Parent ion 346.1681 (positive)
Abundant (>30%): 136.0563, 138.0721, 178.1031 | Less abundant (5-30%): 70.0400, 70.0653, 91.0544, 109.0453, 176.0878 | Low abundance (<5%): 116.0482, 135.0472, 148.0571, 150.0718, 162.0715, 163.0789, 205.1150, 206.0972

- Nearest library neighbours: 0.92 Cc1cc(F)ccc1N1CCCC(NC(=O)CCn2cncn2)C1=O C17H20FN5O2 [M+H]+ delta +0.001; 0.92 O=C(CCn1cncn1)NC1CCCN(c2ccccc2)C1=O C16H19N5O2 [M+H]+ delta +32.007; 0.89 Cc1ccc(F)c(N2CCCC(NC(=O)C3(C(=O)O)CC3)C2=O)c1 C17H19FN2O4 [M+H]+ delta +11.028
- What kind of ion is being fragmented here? [M+H]+
- Possible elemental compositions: C17H20FN5O2 (+2.1 ppm), C14H24ClF4N3 (+3.9 ppm), C22H20FN3 (-9.6 ppm); 50 CHNOPSFCl formulas within 10 ppm
- Which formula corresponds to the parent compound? C17H20FN5O2
- Which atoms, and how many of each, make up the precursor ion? C17H21FN5O2+
- Annotate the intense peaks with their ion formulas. 178.1031 C11H13FN+; 138.0721 C8H9FN+; 136.0563 C8H7FN+; 109.0453 C7H6F+; 70.0400 C2H4N3+
- Double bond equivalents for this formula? 10
- Identify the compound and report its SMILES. Cc1ccc(F)c(N2CCCC(NC(=O)CCn3cncn3)C2=O)c1
- MS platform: Bruker timsTOF Pro 2
- Which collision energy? 60 eV
- CCS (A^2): 174.1
